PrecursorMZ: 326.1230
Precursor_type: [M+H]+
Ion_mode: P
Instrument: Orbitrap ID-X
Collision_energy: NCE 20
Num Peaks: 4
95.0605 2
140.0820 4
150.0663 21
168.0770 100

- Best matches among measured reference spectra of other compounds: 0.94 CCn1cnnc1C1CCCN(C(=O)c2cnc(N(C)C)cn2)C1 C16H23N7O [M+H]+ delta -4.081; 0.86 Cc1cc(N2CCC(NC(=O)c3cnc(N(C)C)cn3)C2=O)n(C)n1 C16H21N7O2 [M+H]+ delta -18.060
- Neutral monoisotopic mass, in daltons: 325.1150
- Based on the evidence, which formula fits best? C14H14F3N5O
- Key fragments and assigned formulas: 150.0663 C7H8N3O+
- What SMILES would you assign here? CN(C)c1cnc(C(=O)N(CC(F)(F)F)c2ccccn2)cn1
